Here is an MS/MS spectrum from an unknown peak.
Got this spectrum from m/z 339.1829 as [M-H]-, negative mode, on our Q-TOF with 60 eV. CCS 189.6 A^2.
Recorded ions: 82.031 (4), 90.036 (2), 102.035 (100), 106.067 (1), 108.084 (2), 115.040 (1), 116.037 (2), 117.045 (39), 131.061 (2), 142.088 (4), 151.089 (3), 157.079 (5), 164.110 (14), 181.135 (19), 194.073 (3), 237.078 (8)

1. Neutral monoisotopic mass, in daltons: 340.1899
2. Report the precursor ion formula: C19H23N4O2-
3. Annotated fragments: 237.078 C13H9N4O-, 194.073 C12H8N3-, 181.135 C10H17N2O-, 164.110 C10H14NO-, 157.079 C10H9N2-, 117.045 C7H5N2-, 102.035 C7H4N-, 82.031 C4H4NO-
4. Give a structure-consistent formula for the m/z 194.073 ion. C12H8N3-
5. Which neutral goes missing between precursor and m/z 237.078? C6H14O
6. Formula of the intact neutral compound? C19H24N4O2
7. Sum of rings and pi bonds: 10
8. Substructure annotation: amide; aniline nitrogen; nitrile; benzene ring
9. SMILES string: C=CCNC(=O)C1(NC(=O)CNc2ccc(C#N)cc2)CCCCC1
